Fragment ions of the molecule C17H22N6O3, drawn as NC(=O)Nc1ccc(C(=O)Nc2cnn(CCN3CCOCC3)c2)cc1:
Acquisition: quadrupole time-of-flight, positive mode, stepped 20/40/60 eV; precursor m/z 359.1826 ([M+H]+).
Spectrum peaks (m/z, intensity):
m/z=70.0656; intensity=0.09 | m/z=84.0813; intensity=0.05 | m/z=114.0918; intensity=1.00 | m/z=359.1832; intensity=0.72
Collision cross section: 198.0
